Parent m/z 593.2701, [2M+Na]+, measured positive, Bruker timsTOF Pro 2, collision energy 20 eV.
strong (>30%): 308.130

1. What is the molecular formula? C14H23NO3S
